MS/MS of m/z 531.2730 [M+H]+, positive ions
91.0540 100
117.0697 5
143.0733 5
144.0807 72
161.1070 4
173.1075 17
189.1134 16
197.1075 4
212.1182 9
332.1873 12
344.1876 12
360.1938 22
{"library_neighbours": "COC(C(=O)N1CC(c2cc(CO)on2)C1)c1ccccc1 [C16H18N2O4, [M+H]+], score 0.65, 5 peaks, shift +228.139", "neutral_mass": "530.2655", "candidate_formulas": "C30H30N10 (+0.4 ppm), C34H39FO2S (+0.5 ppm), C27H39FN6S2 (-0.8 ppm), C18H40ClFN10O3S (-3.9 ppm), C21H38N8O6S (+4.2 ppm); 136 CHNOPSFCl formulas within 5 ppm", "formula": "C30H30N10", "groups": "tertiary amine, benzene ring", "smiles": "c1ccc(Cn2cc(CN(Cc3cn(Cc4ccccc4)nn3)Cc3cn(Cc4ccccc4)nn3)nn2)cc1", "instrument": "Orbitrap ID-X", "collision_energy": "NCE 30%"}
